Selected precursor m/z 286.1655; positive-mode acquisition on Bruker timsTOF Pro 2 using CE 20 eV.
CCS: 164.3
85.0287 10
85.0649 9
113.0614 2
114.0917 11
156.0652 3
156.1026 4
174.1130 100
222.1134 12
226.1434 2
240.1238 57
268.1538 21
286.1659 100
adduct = [M+H]+
candidate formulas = C11H24FNO6 (-1.9 ppm), C14H23NO5 (+2.1 ppm), C12H20FN5O2 (-6.6 ppm), C13H24N3O2P (-8.4 ppm), C14H24ClN3O (-9.0 ppm); 13 CHNOPSFCl formulas within 10 ppm
formula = C14H23NO5
smiles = CCOC1CC1C(=O)N(CCC(=O)O)CC1CCCO1
